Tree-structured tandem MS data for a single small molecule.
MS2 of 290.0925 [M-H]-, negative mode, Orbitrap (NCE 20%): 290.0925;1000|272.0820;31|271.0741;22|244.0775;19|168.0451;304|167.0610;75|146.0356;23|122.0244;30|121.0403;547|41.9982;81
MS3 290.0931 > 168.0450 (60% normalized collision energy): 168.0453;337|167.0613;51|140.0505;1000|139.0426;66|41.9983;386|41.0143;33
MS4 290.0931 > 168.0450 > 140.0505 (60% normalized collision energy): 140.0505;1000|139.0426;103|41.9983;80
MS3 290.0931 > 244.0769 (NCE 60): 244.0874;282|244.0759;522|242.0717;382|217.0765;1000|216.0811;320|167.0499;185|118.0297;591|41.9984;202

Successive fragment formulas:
C17H12N3O2- -(C6H6N2O)-> C11H6NO- -(CO)-> C10H6N-
C17H12N3O2- -(H2N2O)-> C17H10NO-
FORMULA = C17H13N3O2
SMILES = O=C(NN=Cc1c(O)ccc2ccccc12)c1ccncc1
